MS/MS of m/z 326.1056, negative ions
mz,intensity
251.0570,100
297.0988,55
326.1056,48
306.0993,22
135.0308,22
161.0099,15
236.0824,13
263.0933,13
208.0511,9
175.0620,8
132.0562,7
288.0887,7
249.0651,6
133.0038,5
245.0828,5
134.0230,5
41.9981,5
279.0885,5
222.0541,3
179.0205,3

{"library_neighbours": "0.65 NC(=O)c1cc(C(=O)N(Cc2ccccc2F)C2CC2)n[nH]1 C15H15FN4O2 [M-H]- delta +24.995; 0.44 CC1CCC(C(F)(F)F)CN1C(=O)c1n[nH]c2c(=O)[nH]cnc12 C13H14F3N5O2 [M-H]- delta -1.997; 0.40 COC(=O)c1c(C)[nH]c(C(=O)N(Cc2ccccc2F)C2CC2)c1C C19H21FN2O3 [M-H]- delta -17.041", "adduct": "[M-H]-", "neutral_mass": "327.1132", "formula": "C16H14FN5O2", "groups": "amide; benzene ring; pyrazole; pyrimidine; aryl fluoride", "smiles": "O=C(c1[nH]nc2c(=O)[nH]cnc12)N(Cc1ccccc1F)C1CC1", "name": "N-cyclopropyl-N-[(2-fluorophenyl)methyl]-7-oxo-1H,6H,7H-pyrazolo[4,3-d]pyrimidine-3-carboxamide", "instrument": "Orbitrap ID-X", "collision_energy": "NCE 30"}
